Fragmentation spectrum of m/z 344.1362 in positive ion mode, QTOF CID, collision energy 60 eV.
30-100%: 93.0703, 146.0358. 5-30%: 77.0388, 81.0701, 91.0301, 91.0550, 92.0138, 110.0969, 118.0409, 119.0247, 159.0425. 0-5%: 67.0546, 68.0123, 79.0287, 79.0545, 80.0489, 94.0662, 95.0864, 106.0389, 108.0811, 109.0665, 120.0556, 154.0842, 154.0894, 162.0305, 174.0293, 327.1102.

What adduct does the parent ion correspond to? [M+H]+. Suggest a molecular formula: C16H17N5O4. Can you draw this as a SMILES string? NC(=O)c1cnn2c(C(=O)N3CC4CCCC4(C(=O)O)C3)ccnc12.
